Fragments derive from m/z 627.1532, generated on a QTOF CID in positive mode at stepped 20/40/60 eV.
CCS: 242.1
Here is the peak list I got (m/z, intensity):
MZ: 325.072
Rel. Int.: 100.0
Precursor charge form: [2M+Na]+. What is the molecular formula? C16H15ClN2O2.
